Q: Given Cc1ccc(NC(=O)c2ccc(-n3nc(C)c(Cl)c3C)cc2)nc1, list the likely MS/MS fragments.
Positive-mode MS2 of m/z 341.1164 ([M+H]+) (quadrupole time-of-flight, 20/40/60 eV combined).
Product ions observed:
| m/z (Th) | I(rel) | ion |
| ----- | ----- | ----- |
| 233.048 | 100 | C12H10ClN2O+ |
| 341.117 | 95 | C18H18ClN4O+ |
| 323.106 | 30 | C18H16ClN4+ |
| 164.027 | 29 |  |
| 92.050 | 25 | C6H6N+ |
| 205.052 | 23 |  |
| 169.077 | 19 | C11H9N2+ |
| 170.083 | 17 | C11H10N2+ |
| 128.050 | 15 |  |
| 129.058 | 11 |  |
| 102.046 | 6 |  |
| 101.039 | 6 |  |
CCS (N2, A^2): 189.0
